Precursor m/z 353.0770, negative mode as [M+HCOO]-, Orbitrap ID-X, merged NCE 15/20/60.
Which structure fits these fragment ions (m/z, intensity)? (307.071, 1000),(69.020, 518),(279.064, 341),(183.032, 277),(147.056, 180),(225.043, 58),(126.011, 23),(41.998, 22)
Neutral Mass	308.0789
Precursor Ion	C13H14ClN6O4-
Fragments	307.071 C12H12ClN6O2-, 225.043 C10H10ClN2O2-, 183.032 C8H8ClN2O-, 69.020 CHN4-
Neutral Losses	CH2O2 (formic acid from the adduct) to 307.071
Diagnostic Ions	41.998 = cyanate
Formula	C12H13ClN6O2
Rdbe	9
Groups	amide, benzene ring, aryl chloride
Smiles	CNC(=O)c1cc(NC(=O)CCn2cnnn2)ccc1Cl
